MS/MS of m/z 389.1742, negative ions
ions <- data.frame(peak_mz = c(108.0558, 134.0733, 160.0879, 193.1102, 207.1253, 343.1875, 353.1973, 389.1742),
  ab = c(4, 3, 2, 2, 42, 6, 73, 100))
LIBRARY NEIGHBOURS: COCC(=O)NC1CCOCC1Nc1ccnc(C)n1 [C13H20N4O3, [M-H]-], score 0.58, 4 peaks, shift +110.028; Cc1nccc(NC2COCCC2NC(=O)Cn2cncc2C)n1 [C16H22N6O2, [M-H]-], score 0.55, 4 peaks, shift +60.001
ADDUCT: [M+Cl]-
NEUTRAL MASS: 354.2056
CANDIDATE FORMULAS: C15H26F4N4O (+1.5 ppm), C17H32F2O3S (+2.2 ppm), C20H26N4O2 (-2.2 ppm), C19H31ClN2O2 (-7.4 ppm), C23H30OS (+8.6 ppm); 37 CHNOPSFCl formulas within 10 ppm
FORMULA: C20H26N4O2
FRAGMENTS: 353.1973 C20H25N4O2-, 207.1253 C10H15N4O-, 108.0558 C5H6N3-
NEUTRAL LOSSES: ClH (hydrogen chloride) to 353.1973
GROUPS: amide, benzene ring, pyrimidine
SMILES: Cc1ccccc1CCC(=O)NC1CCOCC1Nc1ccnc(C)n1
INSTRUMENT: Bruker timsTOF Pro 2
COLLISION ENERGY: 20/40/60 eV combined
CCS: 195.4
